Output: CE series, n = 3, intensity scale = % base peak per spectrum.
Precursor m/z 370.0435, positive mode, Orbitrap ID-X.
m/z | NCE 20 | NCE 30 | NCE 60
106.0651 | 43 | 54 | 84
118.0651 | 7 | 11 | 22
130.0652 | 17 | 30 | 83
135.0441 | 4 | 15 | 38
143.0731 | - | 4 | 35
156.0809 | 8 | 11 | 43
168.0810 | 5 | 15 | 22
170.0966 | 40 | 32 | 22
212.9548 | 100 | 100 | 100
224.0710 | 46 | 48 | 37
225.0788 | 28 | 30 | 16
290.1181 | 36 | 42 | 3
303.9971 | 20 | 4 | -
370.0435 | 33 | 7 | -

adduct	[M+H]+
fragments	303.9971 C14H11BrNO2+, 290.1181 C19H16NO2+, 225.0788 C14H11NO2+, 224.0710 C14H10NO2+, 212.9548 C8H6BrO2+, 170.0966 C12H12N+, 168.0810 C12H10N+, 156.0809 C11H10N+
formula	C19H16BrNO2
class	Hydroquinolines
smiles	Brc1cc2c(cc1C1Nc3ccccc3C3C=CCC31)OCO2
